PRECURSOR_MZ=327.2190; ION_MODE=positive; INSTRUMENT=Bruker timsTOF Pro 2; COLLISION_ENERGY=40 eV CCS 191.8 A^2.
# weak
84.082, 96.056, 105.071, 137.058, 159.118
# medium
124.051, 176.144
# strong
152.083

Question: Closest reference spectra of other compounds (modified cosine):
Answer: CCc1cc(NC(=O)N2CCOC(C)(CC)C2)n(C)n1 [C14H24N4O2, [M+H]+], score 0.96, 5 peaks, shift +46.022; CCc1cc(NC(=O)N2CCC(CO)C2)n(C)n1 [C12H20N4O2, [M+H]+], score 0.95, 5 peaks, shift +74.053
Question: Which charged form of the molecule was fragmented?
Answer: [M+H]+
Question: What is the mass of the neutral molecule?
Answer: 326.2107
Question: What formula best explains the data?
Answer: C19H26N4O
Question: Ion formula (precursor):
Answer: C19H27N4O+
Question: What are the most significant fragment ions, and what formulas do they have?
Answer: 176.144 C12H18N+; 152.083 C7H10N3O+; 124.051 C5H6N3O+
Question: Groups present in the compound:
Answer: urea; benzene ring; piperidine; pyrazole
Question: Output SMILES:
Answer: CCc1cc(NC(=O)N2CCC(c3ccccc3C)CC2)n(C)n1
Question: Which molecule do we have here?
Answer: N-(3-ethyl-1-methyl-1H-pyrazol-5-yl)-4-(2-methylphenyl)piperidine-1-carboxamide
